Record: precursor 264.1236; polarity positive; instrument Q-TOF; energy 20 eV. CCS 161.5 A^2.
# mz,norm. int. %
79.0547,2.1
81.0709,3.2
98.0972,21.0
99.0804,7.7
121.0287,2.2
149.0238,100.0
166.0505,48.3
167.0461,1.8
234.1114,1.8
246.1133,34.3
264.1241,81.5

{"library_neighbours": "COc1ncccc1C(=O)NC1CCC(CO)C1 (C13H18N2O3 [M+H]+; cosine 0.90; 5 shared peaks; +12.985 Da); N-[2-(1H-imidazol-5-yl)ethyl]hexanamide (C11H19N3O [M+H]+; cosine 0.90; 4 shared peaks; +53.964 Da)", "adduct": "[M+H]+", "formula": "C14H17NO4", "precursor_ion": "C14H18NO4+", "fragments": "246.1133 C14H16NO3+, 166.0505 C8H8NO3+, 149.0238 C8H5O3+, 99.0804 C6H11O+, 98.0972 C6H12N+, 81.0709 C6H9+", "neutral_losses": "H2O (water) to 246.1133", "smiles": "CC1(C)OCCC1NC(=O)c1ccc(C(=O)O)cc1"}
